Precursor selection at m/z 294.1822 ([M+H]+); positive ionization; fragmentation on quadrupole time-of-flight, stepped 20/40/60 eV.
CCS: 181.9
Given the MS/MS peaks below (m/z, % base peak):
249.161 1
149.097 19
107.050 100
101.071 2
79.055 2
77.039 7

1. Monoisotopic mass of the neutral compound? 293.1739
2. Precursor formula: C15H24N3O3+
3. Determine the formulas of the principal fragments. 149.097 C10H13O+; 107.050 C7H7O+; 77.039 C6H5+
4. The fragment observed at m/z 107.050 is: C7H7O+
5. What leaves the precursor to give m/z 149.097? C5H11N3O2
6. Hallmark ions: 107.050 = hydroxybenzyl, 77.039 = phenyl
7. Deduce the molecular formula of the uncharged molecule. C15H23N3O3
8. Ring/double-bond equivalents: 6
9. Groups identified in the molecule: amide; tertiary amine; benzene ring
10. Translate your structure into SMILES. N(Cc1ccc(OC(C)C)cc1)C(=O)CN(C)CC(N)=O
